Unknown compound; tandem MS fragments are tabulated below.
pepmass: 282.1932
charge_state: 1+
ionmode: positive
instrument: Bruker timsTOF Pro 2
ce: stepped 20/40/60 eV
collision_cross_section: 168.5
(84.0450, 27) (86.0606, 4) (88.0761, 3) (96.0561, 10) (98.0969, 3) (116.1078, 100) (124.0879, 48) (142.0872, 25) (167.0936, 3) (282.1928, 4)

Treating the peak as [M+H]+ leaves a neutral of 282.1932 - 1.0073 = 281.1859 Da.
Only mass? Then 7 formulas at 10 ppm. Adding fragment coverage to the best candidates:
C10H24FN5O3 -1.4 ppm, 72%
C13H23N5O2 +2.7 ppm, 100%
C11H28N3O3P -3.2 ppm, 72%
Going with C13H23N5O2 here - most fragments fit it, +2.7 ppm off, RDBE 5.
Annotated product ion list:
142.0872 C7H12NO2+, loss of C6H12N4
124.0879 C6H10N3+, loss of C7H14N2O2
116.1078 C6H14NO+, loss of C7H10N4O
98.0969 C6H12N+, loss of C7H12N4O2
96.0561 C4H6N3+, loss of C9H18N2O2
86.0606 C4H8NO+, loss of C9H16N4O
84.0450 C4H6NO+, loss of C9H18N4O
Annotation: CCn1nc(C)c(CNC(=O)N2CCCOCC2C)n1, C13H23N5O2
